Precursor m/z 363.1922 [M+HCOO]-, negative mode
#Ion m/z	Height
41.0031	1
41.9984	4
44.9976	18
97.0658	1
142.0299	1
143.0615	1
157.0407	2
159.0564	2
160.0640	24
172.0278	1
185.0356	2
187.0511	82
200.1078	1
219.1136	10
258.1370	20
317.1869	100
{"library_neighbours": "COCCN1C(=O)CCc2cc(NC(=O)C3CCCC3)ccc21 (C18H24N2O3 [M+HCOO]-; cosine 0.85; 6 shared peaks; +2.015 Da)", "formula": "C18H26N2O3", "precursor_ion": "C19H27N2O5-", "fragments": "317.1869 C18H25N2O3-; 258.1370 C15H18N2O2-; 219.1136 C12H15N2O2-; 187.0511 C10H7N2O2-; 160.0640 C9H8N2O-; 41.9984 CNO-", "rdbe": "7", "name": "N-[1-(2-METHOXYETHYL)-2-OXO-1,2,3,4-TETRAHYDROQUINOLIN-6-YL]-3,3-DIMETHYLBUTANAMIDE", "smiles": "COCCN1C(=O)CCc2cc(NC(=O)CC(C)(C)C)ccc21", "instrument": "Orbitrap ID-X, MSn scans merged into one pseudo-MS2", "collision_energy": "merged NCE 15/20/40/60"}
